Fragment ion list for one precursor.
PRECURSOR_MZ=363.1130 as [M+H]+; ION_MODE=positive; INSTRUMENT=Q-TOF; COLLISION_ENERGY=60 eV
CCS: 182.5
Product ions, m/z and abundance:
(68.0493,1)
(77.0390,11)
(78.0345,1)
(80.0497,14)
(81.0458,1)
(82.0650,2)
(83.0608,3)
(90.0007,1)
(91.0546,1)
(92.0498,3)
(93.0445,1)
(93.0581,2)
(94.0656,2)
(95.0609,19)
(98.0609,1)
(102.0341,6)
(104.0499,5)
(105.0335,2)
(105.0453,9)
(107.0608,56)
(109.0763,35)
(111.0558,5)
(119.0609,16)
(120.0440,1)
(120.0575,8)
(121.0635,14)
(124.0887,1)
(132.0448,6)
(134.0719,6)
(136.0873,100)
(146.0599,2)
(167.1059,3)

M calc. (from [M+H]+): 363.1130 - 1.0073 = 362.1057 Da
Even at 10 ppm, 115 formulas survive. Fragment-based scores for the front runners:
C24H14N2O2 +0.5 ppm, 100%
C16H15F5N2O2 +1.0 ppm, 100%
C17H14N8S -1.4 ppm, 100%
C11H13F3N8O3 -1.5 ppm, 100%
C16H18N4O4S +2.3 ppm, 100%
C16H18N4O4S and C24H14N2O2 tie on the fragments. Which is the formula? C16H18N4O4S (+2.3 ppm, RDBE 10).
Diagnostic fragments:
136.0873 C7H10N3+, loss of C9H9NO4S
119.0609 C7H7N2+, loss of C9H12N2O4S
109.0763 C6H9N2+, loss of C10H10N2O4S
107.0608 C6H7N2+, loss of C10H12N2O4S
95.0609 C5H7N2+, loss of C11H12N2O4S
80.0497 C5H6N+, loss of C11H13N3O4S
77.0390 C6H5+, loss of C10H14N4O4S; phenyl
Fragmentation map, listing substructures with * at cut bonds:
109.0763 *CC(*)c1cnn(C)c1
107.0608 *CC(*)c1cnn(C)c1
95.0609 *C(*)c1cnn(C)c1
The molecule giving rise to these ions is Cn1cc(C2CN(S(=O)(=O)Cc3noc4ccccc34)CCO2)cn1 (C16H18N4O4S).
